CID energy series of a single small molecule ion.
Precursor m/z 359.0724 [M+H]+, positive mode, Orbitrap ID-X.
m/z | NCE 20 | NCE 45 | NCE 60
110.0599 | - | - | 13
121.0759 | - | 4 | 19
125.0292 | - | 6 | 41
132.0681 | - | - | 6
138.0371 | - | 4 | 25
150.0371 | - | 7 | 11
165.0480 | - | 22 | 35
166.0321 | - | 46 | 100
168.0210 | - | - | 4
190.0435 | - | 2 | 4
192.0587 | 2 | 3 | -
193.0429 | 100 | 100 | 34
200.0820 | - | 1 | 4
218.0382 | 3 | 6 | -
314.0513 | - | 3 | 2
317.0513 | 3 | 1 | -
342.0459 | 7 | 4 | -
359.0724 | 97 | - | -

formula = C17H15ClN4OS
smiles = Cc1ccnc(Nc2ncc(C(=O)Nc3c(C)cccc3Cl)s2)c1
